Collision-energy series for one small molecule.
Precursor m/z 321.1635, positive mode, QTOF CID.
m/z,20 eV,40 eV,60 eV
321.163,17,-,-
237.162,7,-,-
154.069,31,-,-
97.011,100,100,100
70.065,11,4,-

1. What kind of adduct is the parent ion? [M+H]+
2. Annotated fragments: 154.069 C8H12NS+, 97.011 C5H5S+, 70.065 C4H8N+
3. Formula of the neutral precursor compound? C17H24N2O2S
4. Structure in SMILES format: CC1(C)C(NC(=O)N(Cc2cccs2)C2CC2)C2CCOC21
5. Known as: 1-cyclopropyl-3-{7,7-dimethyl-2-oxabicyclo[3.2.0]heptan-6-yl}-1-[(thiophen-2-yl)methyl]urea
